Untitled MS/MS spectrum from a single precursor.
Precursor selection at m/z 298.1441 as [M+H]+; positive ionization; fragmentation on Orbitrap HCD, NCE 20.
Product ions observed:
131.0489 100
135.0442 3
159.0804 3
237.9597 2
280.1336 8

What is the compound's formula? C18H19NO3. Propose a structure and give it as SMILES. COc1ccc(C(O)CNC(=O)C=Cc2ccccc2)cc1. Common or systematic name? (-)-aegeline. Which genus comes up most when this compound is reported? Aegle.
